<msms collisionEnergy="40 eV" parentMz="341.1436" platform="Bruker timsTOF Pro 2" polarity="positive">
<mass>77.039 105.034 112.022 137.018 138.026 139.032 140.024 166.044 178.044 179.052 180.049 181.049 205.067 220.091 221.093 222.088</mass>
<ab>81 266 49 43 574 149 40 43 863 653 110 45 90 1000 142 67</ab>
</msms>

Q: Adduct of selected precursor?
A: [M+H]+
Q: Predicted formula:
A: C18H20N4OS
Q: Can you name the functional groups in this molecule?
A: amide, benzene ring, pyrazole, thiazole
Q: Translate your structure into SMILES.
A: CCCC(NC(=O)c1ccccc1)c1nc(-c2cnn(C)c2)cs1
Q: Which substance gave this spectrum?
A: N-{1-[4-(1-methyl-1H-pyrazol-4-yl)-1,3-thiazol-2-yl]butyl}benzamide
